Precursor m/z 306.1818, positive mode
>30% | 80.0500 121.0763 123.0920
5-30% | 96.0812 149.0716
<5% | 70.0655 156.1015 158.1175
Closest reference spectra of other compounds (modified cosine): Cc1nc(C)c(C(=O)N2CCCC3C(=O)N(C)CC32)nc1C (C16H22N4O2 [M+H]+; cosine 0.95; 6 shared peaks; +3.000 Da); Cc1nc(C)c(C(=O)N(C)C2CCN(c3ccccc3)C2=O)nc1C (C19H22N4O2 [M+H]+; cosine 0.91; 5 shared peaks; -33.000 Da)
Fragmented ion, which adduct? [M+H]+
Theoretical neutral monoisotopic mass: 305.1739
Formula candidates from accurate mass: C9H23N9OS (-0.3 ppm), C16H23N3O3 (+1.9 ppm), C10H24N7O2P (+5.3 ppm), C14H20FN7 (-6.2 ppm); 16 CHNOPSFCl formulas within 10 ppm
Neutral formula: C16H23N3O3
Fragment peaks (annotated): 149.0716 C8H9N2O+; 123.0920 C7H11N2+; 121.0763 C7H9N2+; 96.0812 C6H10N+; 80.0500 C5H6N+
Annotation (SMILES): Cc1nc(C)c(C(=O)N2CCCC(CCC(=O)O)C2)nc1C
Which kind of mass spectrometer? Bruker timsTOF Pro 2
Energy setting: 40 eV
Collision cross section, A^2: 169.7
